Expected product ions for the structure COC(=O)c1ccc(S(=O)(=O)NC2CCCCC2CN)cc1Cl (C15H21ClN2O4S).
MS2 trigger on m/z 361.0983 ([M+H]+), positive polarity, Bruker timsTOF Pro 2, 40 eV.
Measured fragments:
data = [(67.0554, 0.022, "C5H7+"), (93.0711, 0.095, "C7H9+"), (95.0868, 1.000, "C7H11+"), (112.1130, 0.237, "C7H14N+"), (136.9799, 0.183), (153.9823, 0.024, "C7H3ClO2+"), (169.0058, 0.328, "C8H6ClO2+"), (197.0118, 0.092), (232.9675, 0.154, "C8H6ClO4S+")]
Ion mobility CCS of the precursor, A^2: 188.5
